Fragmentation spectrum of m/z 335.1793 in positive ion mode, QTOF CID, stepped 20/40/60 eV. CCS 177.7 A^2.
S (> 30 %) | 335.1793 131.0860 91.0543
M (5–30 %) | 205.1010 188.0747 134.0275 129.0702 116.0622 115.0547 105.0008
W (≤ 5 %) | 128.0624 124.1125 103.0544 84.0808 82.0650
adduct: [M+H]+
formula: C18H26N2O2S
groups: secondary amine, sulfonamide, benzene ring, piperidine
smiles: O=S(=O)(C1CC1)N1CCC(NC2CC(c3ccccc3)C2)CC1
